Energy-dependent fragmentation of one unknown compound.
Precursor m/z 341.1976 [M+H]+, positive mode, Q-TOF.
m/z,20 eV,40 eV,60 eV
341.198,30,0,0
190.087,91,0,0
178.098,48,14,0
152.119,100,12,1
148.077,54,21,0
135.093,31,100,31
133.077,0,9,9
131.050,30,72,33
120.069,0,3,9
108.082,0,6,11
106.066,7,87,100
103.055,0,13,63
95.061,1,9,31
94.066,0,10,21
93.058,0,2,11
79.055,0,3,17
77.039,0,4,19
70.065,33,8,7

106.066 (C7H8N+) becomes the base peak at high energy, while 152.119 (C8H14N3+) holds that role at low energy.
Interpreted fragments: 190.087 C11H12NO2+; 178.098 C9H12N3O+; 152.119 C8H14N3+; 148.077 C9H10NO+; 135.093 C8H11N2+; 131.050 C9H7O+; 108.082 C7H10N+; 106.066 C7H8N+. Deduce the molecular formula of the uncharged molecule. C19H24N4O2. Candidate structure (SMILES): CC(=O)NC(CC(=O)N1CCCC1c1cnn(C)c1)c1ccccc1.
